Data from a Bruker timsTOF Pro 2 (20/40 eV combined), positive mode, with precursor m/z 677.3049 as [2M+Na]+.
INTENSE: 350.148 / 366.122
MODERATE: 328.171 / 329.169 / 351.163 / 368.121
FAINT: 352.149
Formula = C18H21N3O3
Precursor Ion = C36H42N6NaO6+
Rdbe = 10
